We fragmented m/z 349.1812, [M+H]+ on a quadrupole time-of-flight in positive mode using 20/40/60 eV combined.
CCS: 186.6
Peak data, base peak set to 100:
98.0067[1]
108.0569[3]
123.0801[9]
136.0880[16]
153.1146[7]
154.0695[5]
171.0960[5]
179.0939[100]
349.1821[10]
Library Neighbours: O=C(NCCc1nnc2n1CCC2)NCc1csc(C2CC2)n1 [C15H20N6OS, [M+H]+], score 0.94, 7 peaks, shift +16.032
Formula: C16H24N6OS
Fragments: 179.0939 C8H11N4O+, 171.0960 C8H15N2S+, 154.0695 C8H12NS+, 153.1146 C7H13N4+, 136.0880 C7H10N3+
Smiles: CC(C)(C)c1nc(CNC(=O)NCCc2nnc3n2CCC3)cs1
